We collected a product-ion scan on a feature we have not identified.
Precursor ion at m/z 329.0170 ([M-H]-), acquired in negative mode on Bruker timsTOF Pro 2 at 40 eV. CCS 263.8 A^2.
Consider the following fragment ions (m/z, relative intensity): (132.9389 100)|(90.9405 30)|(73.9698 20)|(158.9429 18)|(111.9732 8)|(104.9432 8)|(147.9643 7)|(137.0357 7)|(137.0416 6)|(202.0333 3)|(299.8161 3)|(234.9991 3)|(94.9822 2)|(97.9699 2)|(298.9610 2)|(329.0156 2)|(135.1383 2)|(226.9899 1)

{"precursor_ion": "C13H11ClFN2O3S-", "fragments": "158.9429 C4ClN2OS-; 137.0416 C8H6FO-; 132.9389 C3ClNOS-; 104.9432 C2ClNS-", "formula": "C13H12ClFN2O3S", "groups": "amide; methoxy; benzene ring; aryl fluoride; aryl chloride", "smiles": "COc1cccc(F)c1C(C)NC(=O)c1snc(O)c1Cl"}
